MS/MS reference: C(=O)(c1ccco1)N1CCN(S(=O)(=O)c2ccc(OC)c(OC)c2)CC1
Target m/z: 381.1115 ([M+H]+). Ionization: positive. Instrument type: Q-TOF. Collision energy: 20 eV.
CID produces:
95.0133   7, 137.0601   27, 153.0549   11, 165.0549   6, 179.0821   28, 201.0219   84, 313.0856   7, 381.1120   100
